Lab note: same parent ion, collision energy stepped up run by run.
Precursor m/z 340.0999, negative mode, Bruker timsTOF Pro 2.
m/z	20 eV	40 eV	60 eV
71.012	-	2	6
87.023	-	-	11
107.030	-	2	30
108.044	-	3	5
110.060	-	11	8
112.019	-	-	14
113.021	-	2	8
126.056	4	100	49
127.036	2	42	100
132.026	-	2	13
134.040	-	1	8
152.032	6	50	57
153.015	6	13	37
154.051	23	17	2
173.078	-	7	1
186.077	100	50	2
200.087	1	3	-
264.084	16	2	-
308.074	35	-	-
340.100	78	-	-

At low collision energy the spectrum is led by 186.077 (C8H12NO4-); at high energy, 127.036 (C7H5F2-) takes over.
ADDUCT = [M-H]-
FORMULA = C16H17F2NO5
SMILES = COC(=O)C(NC(=O)Cc1cccc(F)c1F)C1CC(C(=O)O)C1
